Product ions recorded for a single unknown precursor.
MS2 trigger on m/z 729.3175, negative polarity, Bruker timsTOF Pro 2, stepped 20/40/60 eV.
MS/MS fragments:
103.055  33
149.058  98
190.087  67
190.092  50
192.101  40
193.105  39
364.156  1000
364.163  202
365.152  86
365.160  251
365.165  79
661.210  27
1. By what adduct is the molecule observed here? [2M-H]-
2. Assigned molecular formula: C22H23NO4
3. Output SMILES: O=C(O)c1ccc(CCC(=O)N2CCOC3(CCc4ccccc43)C2)cc1
